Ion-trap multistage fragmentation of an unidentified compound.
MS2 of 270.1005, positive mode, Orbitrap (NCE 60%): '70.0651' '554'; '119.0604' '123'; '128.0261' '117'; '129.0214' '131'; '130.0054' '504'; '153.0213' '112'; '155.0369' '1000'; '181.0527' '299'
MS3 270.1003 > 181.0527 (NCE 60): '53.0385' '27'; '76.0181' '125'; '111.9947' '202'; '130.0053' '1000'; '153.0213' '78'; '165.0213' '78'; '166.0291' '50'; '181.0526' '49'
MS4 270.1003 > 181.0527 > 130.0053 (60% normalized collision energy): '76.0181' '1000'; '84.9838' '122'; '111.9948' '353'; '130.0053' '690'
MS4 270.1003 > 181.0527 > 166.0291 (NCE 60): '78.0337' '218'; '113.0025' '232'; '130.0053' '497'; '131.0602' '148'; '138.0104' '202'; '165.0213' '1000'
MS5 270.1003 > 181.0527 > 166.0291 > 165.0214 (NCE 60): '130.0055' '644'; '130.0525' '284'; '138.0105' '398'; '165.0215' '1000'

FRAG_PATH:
C12H17ClN3O2+ -(C3H7NO2)-> C9H10ClN2+ -(CH3)-> C8H7ClN2+ -(H)-> C8H6ClN2+
ADDUCT: [M+H]+
FORMULA: C12H16ClN3O2
SMILES: CC(C(=O)O)N1CCN(c2ccc(Cl)cn2)CC1
